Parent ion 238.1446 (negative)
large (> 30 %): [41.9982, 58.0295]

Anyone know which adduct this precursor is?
[M-H]-
What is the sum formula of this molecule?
C13H21NO3
Class-specific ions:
41.9982 = cyanate
Chemical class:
Amino acids, peptides, and analogues
Top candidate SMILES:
CCCC=CC=CCC(CC(=O)O)NC(C)=O
What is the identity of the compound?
(5E,7E)-3-acetamidoundeca-5,7-dienoic acid
Which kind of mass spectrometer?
Orbitrap ID-X
Which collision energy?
60% (normalized)
